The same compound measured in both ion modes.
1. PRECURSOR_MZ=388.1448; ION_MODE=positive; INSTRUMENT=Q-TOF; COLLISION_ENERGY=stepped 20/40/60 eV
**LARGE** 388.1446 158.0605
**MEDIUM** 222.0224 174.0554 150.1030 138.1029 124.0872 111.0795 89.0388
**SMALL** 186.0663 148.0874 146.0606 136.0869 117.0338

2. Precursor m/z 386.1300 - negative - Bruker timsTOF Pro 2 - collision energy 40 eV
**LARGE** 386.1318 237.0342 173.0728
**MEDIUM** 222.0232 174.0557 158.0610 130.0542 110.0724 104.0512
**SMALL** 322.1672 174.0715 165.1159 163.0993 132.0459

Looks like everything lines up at 387.1375 from 388.1448 as [M+H]+; 387.1373 from 386.1300 as [M-H]- neutral.
- Based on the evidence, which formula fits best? C18H21N5O3S
- Identify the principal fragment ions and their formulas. from the [M-H]- precursor, 237.0342 C10H9N2O3S-, 222.0232 C10H8NO3S-, 163.0993 C8H11N4-, 158.0610 C10H8NO-, 110.0724 C5H8N3-
- Structure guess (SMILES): CCc1nc2n(n1)CC(NS(=O)(=O)c1ccc(-c3coc(C)n3)cc1)CC2
